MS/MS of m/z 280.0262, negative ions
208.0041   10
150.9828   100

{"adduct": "[M-H]-", "neutral_mass": "281.0333", "formula": "C10H10F3NO3S", "smiles": "CN(CCC(=O)O)C(=O)c1ccsc1C(F)(F)F", "instrument": "Orbitrap ID-X", "collision_energy": "NCE 30"}
